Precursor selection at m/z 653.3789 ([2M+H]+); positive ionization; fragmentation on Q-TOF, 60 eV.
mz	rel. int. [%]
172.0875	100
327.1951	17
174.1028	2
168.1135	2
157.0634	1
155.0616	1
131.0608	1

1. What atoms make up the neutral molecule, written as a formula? C17H22N6O
2. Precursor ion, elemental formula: C34H45N12O2+
3. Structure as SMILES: CN1C(=O)NC2CN(Cc3cn(C)nc3-c3ccncc3)CCC21
